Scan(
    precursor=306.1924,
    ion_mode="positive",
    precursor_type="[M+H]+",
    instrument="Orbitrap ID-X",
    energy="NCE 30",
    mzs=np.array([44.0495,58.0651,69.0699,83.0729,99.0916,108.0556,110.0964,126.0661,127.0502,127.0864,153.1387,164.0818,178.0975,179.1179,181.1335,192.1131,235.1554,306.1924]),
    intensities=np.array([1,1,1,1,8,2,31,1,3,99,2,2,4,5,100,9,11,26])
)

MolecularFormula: C15H23N5O2. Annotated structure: CN1CCC(N2CCC(NC(=O)c3cn(C)cn3)CC2)C1=O.
